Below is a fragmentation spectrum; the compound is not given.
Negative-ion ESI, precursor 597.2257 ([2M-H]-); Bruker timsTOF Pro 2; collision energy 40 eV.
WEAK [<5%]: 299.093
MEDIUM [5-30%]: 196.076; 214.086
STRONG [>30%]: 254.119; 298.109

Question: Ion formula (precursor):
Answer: C34H33N2O8-
Question: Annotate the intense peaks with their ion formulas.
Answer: 298.109 C17H16NO4-; 254.119 C16H16NO2-; 214.086 C13H12NO2-; 196.076 C13H10NO-
Question: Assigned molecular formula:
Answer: C17H17NO4
Question: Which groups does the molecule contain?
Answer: carboxylic acid; amide; benzene ring; morpholine
Question: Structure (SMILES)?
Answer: O=C(O)CC1COCCN1C(=O)c1cccc2ccccc12
